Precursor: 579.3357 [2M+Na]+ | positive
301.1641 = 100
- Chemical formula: C14H22N4O2
- Can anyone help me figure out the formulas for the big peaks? 301.1641 C14H22N4NaO2+
- MS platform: Bruker timsTOF Pro 2
- Energy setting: 40 eV
- Collision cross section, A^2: 237.0
